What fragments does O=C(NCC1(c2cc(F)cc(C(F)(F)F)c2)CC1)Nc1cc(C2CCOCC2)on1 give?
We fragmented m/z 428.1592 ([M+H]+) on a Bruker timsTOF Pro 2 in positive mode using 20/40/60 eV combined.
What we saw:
(428.1598 100)[C20H22F4N3O3+] (212.1039 74)[C9H14N3O3+] (177.0366 45) (217.0644 41) (195.0775 38)[C9H11N2O3+] (169.0981 30) (234.0908 25) (197.0583 19) (148.0690 12) (182.0348 8) (189.0330 7) (147.0614 4) (169.0267 4)
